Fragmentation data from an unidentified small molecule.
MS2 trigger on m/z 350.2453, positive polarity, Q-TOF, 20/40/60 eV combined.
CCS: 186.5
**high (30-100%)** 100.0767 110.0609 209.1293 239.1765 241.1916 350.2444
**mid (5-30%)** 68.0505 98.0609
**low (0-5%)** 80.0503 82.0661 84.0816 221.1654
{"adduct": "[M+H]+", "precursor_ion": "C19H32N3O3+", "fragments": "241.1916 C13H25N2O2+, 239.1765 C13H23N2O2+, 209.1293 C11H17N2O2+, 110.0609 C6H8NO+, 100.0767 C5H10NO+", "formula": "C19H31N3O3", "rdbe": "6", "smiles": "Cc1noc(C)c1COC1CCN(CC(=O)N(CC(C)C)C2CC2)C1", "name": "N-cyclopropyl-2-{3-[(3,5-dimethyl-1,2-oxazol-4-yl)methoxy]pyrrolidin-1-yl}-N-(2-methylpropyl)acetamide"}
